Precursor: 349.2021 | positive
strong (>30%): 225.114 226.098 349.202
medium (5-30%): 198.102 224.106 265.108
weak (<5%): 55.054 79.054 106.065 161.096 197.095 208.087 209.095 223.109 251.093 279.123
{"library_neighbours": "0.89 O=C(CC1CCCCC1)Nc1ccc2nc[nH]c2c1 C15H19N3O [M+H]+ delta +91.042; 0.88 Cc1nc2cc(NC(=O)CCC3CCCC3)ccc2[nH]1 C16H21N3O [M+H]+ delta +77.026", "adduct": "[M+H]+", "formula": "C21H24N4O", "precursor_ion": "C21H25N4O+", "fragments": "265.108 C15H13N4O+, 225.114 C13H13N4+, 106.065 C7H8N+", "groups": "amide, benzene ring, imidazole, pyrimidine", "smiles": "Cc1ccn2cc(-c3ccc(NC(=O)CCC4CCCC4)cc3)nc2n1", "name": "3-CYCLOPENTYL-N-(4-{7-METHYLIMIDAZO[1,2-A]PYRIMIDIN-2-YL}PHENYL)PROPANAMIDE", "instrument": "Orbitrap ID-X", "collision_energy": "60% (normalized)"}
